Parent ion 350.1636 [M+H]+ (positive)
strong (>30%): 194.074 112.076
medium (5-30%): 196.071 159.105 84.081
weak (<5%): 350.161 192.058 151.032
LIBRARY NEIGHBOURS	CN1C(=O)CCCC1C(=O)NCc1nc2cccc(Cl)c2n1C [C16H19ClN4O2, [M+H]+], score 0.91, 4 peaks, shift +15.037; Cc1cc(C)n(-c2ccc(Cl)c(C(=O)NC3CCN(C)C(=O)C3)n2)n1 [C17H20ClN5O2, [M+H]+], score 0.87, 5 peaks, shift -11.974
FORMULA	C18H24ClN3O2
DIAGNOSTIC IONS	84.081 = tetrahydropyridinium (piperidine type)
SMILES	c1(Cl)ccc(C2C(NC(=O)C3CCCC(=O)N3C)CCN2C)cc1
INSTRUMENT	Bruker timsTOF Pro 2
COLLISION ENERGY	40 eV
CCS	188.2
